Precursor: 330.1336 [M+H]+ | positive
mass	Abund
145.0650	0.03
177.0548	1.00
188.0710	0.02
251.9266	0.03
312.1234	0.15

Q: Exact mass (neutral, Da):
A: 329.1263
Q: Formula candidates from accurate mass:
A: C18H19NO5 (0.0 ppm), C14H15F4N5 (-0.1 ppm), C11H16F5N5O (-3.6 ppm), C11H16FN7O4 (+4.7 ppm); 24 CHNOPSFCl formulas within 5 ppm
Q: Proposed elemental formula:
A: C18H19NO5
Q: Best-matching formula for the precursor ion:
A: C18H20NO5+
Q: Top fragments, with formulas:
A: 312.1234 C18H18NO4+; 177.0548 C10H9O3+
Q: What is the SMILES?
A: COc1cc(C=CC(=O)NCC(O)c2ccc(O)cc2)ccc1O
Q: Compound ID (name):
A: N-Feruloyloctopamine
Q: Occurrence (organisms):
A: Solanum melongena, Caroxylon tetrandrum, Solanum tuberosum, Antidesma pentandrum and others
Q: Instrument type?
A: Orbitrap ID-X
Q: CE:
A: NCE 15%
